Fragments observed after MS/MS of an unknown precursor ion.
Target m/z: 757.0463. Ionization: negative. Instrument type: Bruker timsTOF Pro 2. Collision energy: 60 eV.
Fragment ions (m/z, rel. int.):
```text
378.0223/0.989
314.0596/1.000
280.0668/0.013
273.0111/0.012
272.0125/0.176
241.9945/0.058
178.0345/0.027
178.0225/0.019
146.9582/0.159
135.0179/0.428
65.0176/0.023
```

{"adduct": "[2M-H]-", "formula": "C13H12F3N3O3S2", "groups": "amide; sulfone; thiophene; pyrazole; trifluoromethyl", "smiles": "CC1CC(NC(=O)c2cc(C(F)(F)F)n[nH]2)c2ccsc2S1(=O)=O"}
